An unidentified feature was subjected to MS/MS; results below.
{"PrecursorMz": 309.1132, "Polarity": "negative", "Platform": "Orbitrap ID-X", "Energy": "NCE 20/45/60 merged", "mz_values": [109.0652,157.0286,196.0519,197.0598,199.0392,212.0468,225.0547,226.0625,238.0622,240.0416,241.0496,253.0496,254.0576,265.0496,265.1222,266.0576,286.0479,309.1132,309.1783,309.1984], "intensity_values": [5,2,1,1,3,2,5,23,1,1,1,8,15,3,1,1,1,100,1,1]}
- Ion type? [M-H]-
- Determine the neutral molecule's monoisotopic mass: 310.1205
- Molecular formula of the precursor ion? C19H17O4-
- Major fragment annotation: 254.0576 C15H10O4-; 253.0496 C15H9O4-; 226.0625 C14H10O3-; 225.0547 C14H9O3-
- Which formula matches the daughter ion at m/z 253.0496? C15H9O4-
- So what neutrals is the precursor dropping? C4H8 (butene) to 253.0496
- From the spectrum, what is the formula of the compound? C19H18O4
- Calculate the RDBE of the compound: 11
- What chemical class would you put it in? 2-arylbenzofuran flavonoids
- What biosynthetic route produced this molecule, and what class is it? Shikimates and Phenylpropanoids > Isoflavonoids
- Does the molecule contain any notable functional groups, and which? phenol, benzene ring, furan, prenyl
- Name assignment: Moracin C
- Annotated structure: c1cc2cc(-c3cc(O)c(CC=C(C)C)c(O)c3)oc2cc1O
